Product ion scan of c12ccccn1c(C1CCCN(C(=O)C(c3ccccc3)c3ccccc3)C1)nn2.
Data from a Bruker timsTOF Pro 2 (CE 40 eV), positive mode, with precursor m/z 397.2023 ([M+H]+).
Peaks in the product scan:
Abundant [over 30%]:
167.0864,174.1034,203.1299
Less abundant [5 to 30%]:
146.0720,165.0708,379.1932
Low abundance [up to 5%]:
152.0628,172.0877
